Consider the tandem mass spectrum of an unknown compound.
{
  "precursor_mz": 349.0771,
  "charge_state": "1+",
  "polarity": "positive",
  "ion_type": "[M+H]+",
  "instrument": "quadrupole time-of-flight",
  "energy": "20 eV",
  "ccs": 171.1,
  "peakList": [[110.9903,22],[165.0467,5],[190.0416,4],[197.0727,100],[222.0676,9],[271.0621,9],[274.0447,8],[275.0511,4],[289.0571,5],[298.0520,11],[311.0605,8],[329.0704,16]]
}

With [M+H]+ as the ion type, we get M = 349.0771 - 1.0073 = 348.0698.
Accurate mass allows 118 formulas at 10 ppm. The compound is C15H13FN4O3S (+1.7 ppm, 11 rings plus double bonds).
My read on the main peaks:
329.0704 C15H13N4O3S+, loss of hydrogen fluoride (FH)
298.0520 C14H10N4O2S+, loss of CH4FO
274.0447 C13H9FN3OS+, loss of C2H5NO2
197.0727 C9H10FN2O2+, loss of C6H4N2OS
165.0467 C8H6FN2O+, loss of C7H8N2O2S
Which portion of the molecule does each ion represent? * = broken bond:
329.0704 *c1ccc(NCc2noc(-c3ccsc3)n2)cc1NC(=O)OC
298.0520 *C(=O)Nc1cc(NCc2noc(-c3ccsc3)n2)ccc1*
274.0447 *c1cc(NCc2noc(-c3ccsc3)n2)ccc1F
197.0727 *CNc1ccc(F)c(NC(=O)OC)c1
ID: COC(=O)Nc1cc(NCc2noc(-c3ccsc3)n2)ccc1F  FORMULA: C15H13FN4O3S
